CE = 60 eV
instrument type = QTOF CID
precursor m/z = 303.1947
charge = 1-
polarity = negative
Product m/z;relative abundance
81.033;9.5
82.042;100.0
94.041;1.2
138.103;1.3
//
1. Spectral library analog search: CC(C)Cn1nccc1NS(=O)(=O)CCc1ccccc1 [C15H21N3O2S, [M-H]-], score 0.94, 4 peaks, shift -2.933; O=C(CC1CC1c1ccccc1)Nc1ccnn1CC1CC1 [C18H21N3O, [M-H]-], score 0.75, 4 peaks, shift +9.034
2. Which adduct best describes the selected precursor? [M-H]-
3. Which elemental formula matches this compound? C15H24N6O
4. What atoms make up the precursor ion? C15H23N6O-
5. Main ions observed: 82.042 C3H4N3-
6. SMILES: CC(C)Cn1nccc1NC(=O)Nc1ccnn1CC(C)C
